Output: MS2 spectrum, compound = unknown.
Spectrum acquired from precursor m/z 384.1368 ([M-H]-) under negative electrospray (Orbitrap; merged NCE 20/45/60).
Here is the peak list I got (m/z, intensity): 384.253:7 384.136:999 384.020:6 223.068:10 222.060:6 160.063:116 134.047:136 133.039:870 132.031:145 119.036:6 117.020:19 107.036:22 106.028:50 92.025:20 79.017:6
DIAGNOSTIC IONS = 134.047 = deprotonated adenine
FORMULA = C21H16FN7
RDBE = 17
SMILES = CC(Nc1ncnc2nc[nH]c12)c1cc2ccc(F)cc2nc1-c1ccccn1
